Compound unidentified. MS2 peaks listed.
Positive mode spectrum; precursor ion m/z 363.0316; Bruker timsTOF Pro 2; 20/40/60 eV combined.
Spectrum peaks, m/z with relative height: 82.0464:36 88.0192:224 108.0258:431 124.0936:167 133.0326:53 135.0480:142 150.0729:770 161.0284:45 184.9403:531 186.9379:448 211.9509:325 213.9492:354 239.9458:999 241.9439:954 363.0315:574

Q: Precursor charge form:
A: [M+H]+
Q: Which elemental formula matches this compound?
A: C14H14BrF3N2O
Q: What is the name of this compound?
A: 6-bromo-N-(2,2-difluoroethyl)-4-fluoro-N-propyl-1H-indole-2-carboxamide
Q: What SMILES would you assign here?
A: CCCN(CC(F)F)C(=O)c1cc2c(F)cc(Br)cc2[nH]1
